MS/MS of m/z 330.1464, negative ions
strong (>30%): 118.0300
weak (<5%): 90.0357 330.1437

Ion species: [M-H]-
Calc. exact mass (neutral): 331.1532
MolecularFormula: C17H21N3O4
Structure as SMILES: C1(NCc2nnc(-c3cccc(O)c3)o2)CCOC12CCOCC2
Instrument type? Bruker timsTOF Pro 2
Energy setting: 40 eV
Collision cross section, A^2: 188.7
